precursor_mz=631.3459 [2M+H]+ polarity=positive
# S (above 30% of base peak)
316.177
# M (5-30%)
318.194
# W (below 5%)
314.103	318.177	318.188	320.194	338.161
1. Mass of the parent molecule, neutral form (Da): 315.1695
2. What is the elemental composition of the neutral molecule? C16H21N5O2
3. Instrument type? Bruker timsTOF Pro 2
4. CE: 20 eV
5. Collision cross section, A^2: 244.1
